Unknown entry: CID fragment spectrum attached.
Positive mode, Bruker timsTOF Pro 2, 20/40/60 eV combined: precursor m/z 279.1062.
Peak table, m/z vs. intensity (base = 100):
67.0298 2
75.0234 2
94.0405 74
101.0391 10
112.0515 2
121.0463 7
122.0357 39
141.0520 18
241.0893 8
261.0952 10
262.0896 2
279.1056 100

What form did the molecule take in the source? [M+H]+
Neutral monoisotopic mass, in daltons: 278.0979
Any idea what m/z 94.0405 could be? C4H4N3+
Deduce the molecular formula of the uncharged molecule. C13H12F2N4O
List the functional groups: amide; aniline nitrogen; benzene ring; aryl fluoride
Enter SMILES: Nc1nccnc1C(=O)NCCc1cc(F)cc(F)c1
